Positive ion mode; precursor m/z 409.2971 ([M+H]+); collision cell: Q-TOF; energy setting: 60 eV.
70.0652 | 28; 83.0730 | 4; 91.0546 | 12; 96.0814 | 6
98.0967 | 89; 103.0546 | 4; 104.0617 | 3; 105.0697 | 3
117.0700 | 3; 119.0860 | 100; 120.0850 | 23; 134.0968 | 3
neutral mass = 408.2889
formula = C25H36N4O
fragments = 119.0860 C9H11+; 98.0967 C6H12N+; 96.0814 C6H10N+; 91.0546 C7H7+; 70.0652 C4H8N+
diagnostic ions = 91.0546 = benzyl/tropylium
smiles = Cc1ccc(CNC(=O)NC(CN(C)C2CCN(C)CC2)c2ccccc2)c(C)c1
name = 3-[(2,4-dimethylphenyl)methyl]-1-{2-[methyl(1-methylpiperidin-4-yl)amino]-1-phenylethyl}urea
